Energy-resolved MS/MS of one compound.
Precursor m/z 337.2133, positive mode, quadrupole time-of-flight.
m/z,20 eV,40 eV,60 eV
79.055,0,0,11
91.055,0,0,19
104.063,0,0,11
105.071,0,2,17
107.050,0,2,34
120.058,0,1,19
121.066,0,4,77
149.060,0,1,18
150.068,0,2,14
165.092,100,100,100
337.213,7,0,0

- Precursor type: [M+H]+
- What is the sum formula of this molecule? C18H28N2O4
- Output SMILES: COc1cc(C)c(CN(C)C(=O)C2(OC)CCNCC2)cc1OC
